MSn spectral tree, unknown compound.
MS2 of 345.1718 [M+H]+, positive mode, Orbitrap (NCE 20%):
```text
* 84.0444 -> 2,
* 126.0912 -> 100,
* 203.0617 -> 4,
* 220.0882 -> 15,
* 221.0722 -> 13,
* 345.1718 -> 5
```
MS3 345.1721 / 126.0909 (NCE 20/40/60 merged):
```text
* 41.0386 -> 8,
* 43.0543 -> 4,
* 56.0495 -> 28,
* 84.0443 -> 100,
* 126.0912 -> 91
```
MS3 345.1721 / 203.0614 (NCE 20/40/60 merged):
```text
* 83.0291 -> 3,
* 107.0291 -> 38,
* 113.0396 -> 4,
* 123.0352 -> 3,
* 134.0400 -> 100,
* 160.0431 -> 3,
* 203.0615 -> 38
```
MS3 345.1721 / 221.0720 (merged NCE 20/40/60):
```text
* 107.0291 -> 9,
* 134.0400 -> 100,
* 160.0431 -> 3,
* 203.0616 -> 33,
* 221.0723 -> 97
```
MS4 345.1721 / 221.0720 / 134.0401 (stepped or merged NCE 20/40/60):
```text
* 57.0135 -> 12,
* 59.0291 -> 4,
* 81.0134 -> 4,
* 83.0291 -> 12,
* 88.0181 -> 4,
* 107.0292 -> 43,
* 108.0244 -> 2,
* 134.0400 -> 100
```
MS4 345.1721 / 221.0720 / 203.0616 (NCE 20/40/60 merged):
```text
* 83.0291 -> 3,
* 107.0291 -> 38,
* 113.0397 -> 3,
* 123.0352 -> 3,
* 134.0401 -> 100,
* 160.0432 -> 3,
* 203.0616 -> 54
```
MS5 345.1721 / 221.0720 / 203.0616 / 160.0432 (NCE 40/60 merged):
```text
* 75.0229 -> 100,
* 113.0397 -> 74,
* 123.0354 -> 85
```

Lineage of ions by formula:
C18H22FN4O2+, minus C11H10FN3O gives C7H12NO+
C18H22FN4O2+, minus C7H14N2O gives C11H8FN2O+
Give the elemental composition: C18H21FN4O2
Please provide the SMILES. c1cc(-c2cc(C(=O)NC3CC(=O)N(C(C)C)C3)nn2C)ccc1F
Known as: 5-(4-fluorophenyl)-1-methyl-N-[5-oxo-1-(propan-2-yl)pyrrolidin-3-yl]-1H-pyrazole-3-carboxamide
